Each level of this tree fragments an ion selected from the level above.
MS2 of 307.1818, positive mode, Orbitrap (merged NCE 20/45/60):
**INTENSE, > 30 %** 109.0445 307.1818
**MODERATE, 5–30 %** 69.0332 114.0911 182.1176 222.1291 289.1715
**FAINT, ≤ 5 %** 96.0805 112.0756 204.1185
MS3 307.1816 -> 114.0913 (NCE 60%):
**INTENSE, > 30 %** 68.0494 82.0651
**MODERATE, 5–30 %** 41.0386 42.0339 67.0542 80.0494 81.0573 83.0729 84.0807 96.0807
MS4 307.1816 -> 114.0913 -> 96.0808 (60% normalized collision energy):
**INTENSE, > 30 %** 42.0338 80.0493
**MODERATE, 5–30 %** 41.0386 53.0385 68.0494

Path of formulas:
C17H24FN2O2+ -(C11H12FNO)-> C6H12NO+ -(H2O)-> C6H10N+
ADDUCT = [M+H]+
FORMULA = C17H23FN2O2
SMILES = O=C(NC1CN(Cc2cccc(F)c2)CCC1CO)C1CC1
